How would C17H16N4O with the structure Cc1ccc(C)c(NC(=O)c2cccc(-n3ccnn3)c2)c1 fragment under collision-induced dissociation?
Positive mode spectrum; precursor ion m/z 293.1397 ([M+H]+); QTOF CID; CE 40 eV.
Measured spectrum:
{75.023 = 18 [C6H3+], 77.038 = 6 [C6H5+], 89.039 = 18 [C7H5+], 104.026 = 9, 105.070 = 15 [C8H9+], 116.050 = 100 [C8H6N+], 144.045 = 76, 144.057 = 15 [C8H6N3+], 145.064 = 16, 172.051 = 16 [C9H6N3O+], 184.077 = 19, 209.084 = 10}
CCS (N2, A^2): 182.5
